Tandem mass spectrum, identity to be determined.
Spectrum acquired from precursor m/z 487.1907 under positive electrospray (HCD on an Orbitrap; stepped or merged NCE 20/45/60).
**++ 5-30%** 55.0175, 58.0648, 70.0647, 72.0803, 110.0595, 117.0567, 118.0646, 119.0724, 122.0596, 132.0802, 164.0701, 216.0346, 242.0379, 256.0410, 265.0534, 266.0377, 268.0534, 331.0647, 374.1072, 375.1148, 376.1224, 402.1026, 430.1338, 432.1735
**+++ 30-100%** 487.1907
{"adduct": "[M+H]+", "formula": "C26H26N6O2S", "smiles": "c1cc(N2CCN(C)CC2)ccc1Nc1nc(Oc2cccc(NC(=O)C=C)c2)c2sccc2n1", "name": "Olmutinib"}
